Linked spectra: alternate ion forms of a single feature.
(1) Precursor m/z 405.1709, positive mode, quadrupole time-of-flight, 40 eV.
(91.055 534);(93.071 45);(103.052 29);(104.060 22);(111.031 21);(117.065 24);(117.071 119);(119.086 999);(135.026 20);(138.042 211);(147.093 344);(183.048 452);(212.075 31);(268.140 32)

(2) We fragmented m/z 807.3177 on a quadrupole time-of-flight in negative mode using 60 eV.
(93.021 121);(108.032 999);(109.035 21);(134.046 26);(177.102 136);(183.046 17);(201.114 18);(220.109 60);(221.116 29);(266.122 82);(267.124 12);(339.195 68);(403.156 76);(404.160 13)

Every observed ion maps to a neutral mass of 404.1636 from 405.1709 as [M+H]+; 404.1625 from 807.3177 as [2M-H]-.
Question: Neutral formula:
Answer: C18H24N6O3S
Question: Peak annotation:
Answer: from the [2M-H]- precursor, 266.122 C14H20NO2S-, 108.032 C3H2N5-
Question: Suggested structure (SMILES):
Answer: CC(C)CC(NS(=O)(=O)c1ccc(C(C)C)cc1)c1nc(-c2nnc[nH]2)no1
